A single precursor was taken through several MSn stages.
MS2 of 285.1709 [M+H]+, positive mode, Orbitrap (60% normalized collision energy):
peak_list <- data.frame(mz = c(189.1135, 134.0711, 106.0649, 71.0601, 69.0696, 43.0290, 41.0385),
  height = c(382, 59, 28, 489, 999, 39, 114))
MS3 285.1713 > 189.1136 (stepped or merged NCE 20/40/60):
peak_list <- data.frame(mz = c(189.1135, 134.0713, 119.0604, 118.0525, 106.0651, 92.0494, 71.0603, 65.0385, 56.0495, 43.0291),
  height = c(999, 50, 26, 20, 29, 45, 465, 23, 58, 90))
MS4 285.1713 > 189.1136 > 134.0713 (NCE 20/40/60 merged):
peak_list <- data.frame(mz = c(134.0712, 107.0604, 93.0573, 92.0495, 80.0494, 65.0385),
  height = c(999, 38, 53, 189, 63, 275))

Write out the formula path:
C16H21N4O+ -(C6H8O)-> C10H13N4+ -(C3H5N)-> C7H8N3+
1. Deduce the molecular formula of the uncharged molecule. C16H20N4O
2. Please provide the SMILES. CCc1nc(-c2ccccc2NC(=O)C2CCCC2)n[nH]1
